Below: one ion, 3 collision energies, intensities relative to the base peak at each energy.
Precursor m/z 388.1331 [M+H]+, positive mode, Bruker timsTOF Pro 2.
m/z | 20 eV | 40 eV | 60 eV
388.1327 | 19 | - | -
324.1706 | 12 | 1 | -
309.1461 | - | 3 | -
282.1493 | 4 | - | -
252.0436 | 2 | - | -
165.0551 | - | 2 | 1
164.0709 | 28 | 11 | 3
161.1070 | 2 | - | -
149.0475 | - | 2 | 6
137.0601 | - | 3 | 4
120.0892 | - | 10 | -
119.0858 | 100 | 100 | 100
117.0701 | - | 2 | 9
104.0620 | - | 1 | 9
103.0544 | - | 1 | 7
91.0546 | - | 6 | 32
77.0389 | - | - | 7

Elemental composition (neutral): C19H21N3O4S. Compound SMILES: COc1ccc(-c2nnc(S(=O)(=O)Cc3cc(C)cc(C)c3)[nH]2)c(OC)c1. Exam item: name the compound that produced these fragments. 3-(2,4-dimethoxyphenyl)-5-[(3,5-dimethylphenyl)methanesulfonyl]-4H-1,2,4-triazole.
